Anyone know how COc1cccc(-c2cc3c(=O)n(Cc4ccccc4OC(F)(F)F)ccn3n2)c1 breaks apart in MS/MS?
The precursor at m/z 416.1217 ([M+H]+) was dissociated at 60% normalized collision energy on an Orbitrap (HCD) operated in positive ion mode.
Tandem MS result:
83.0289 / 4
108.0316 / 3
109.0446 / 100
175.0364 / 12
198.0658 / 2
213.0897 / 3
240.0765 / 2
241.0844 / 6
